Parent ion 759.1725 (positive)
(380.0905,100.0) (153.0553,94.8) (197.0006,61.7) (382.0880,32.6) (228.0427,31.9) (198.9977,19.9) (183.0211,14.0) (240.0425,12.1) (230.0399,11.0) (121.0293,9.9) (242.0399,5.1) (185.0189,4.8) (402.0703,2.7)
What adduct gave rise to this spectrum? [2M+H]+. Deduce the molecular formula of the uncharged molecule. C18H18ClNO6. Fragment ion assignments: 380.0905 C18H19ClNO6+; 197.0006 C9H6ClO3+; 153.0553 C8H9O3+. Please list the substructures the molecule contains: ester; amide; methoxy; benzene ring; furan; aryl chloride. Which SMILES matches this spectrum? COC(=O)c1cc(CN(C)C(=O)c2cc(Cl)c3c(c2)OCCO3)oc1C. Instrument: Bruker timsTOF Pro 2. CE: 20/40/60 eV combined. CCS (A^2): 262.7.
